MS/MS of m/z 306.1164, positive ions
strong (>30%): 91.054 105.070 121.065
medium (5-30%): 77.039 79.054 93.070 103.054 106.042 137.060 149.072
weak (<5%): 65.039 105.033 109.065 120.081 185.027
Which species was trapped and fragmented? [M+H]+
Determine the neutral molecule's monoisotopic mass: 305.1086
Elemental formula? C16H19NO3S
Formula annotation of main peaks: 121.065 C8H9O+; 106.042 C7H6O+; 105.070 C8H9+; 91.054 C7H7+; 77.039 C6H5+
Deduced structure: COc1ccc(S(=O)(=O)NCCc2ccccc2)cc1C
MS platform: Bruker timsTOF Pro 2
Which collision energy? 40 eV
Collision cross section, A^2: 168.1
